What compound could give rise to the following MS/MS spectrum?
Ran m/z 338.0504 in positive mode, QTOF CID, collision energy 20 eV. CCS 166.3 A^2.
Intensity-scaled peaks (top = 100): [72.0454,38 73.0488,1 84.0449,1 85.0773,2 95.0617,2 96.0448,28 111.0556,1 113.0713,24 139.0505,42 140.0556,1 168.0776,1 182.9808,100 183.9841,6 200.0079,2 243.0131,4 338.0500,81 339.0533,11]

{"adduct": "[M+H]+", "formula": "C14H16BrN3O2", "smiles": "Cc1cc(CNC(=O)NCc2cccc(C)c2Br)on1", "name": "1-[(2-bromo-3-methylphenyl)methyl]-3-[(3-methyl-1,2-oxazol-5-yl)methyl]urea"}
